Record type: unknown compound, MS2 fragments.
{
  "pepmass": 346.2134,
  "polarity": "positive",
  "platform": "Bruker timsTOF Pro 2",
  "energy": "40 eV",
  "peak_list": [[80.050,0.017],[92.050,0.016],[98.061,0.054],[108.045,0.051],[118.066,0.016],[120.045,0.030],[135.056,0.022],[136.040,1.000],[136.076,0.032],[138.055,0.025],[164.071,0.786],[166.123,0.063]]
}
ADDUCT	[M+H]+
FRAGMENTS	166.123 C10H16NO+; 164.071 C9H10NO2+; 136.040 C7H6NO2+; 108.045 C6H6NO+; 98.061 C5H8NO+
FORMULA	C19H27N3O3
RDBE	8
SMILES	CCOc1nc(C)ccc1C(=O)NC1CCC(C(=O)N2CCCC2)C1
